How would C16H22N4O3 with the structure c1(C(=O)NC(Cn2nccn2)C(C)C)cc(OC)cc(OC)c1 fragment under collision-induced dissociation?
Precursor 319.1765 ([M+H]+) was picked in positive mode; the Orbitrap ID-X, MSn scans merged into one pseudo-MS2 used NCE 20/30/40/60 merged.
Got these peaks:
Strong (30-100%): 51.023 [C4H3+], 79.018 [C5H3O+], 107.013, 122.036 [C7H6O2+], 137.060 [C8H9O2+], 155.070, 165.055 [C9H9O3+], 250.144 [C14H20NO3+] | Medium (5-30%): 77.038 [C6H5+], 92.026 [C6H4O+], 95.049 [C6H7O+]
